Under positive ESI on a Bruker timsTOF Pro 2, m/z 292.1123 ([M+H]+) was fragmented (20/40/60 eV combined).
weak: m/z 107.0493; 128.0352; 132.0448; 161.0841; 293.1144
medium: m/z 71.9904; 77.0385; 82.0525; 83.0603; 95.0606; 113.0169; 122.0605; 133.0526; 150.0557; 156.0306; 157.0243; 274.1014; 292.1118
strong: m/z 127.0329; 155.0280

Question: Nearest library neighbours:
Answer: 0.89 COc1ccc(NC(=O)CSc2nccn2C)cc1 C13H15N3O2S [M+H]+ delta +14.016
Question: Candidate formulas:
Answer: C9H12F3N7O (-1.8 ppm), C14H17N3O2S (+3.0 ppm), C10H17N3O7 (-5.6 ppm), C11H15F2N3O4 (+6.7 ppm), C6H16ClF2N7O2 (+9.7 ppm); 35 CHNOPSFCl formulas within 10 ppm
Question: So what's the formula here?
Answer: C14H17N3O2S
Question: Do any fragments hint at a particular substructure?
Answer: 77.0385 = phenyl
Question: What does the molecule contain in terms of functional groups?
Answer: amide, thioether, benzene ring, imidazole
Question: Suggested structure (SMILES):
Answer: CCOc1ccc(NC(=O)CSc2nccn2C)cc1
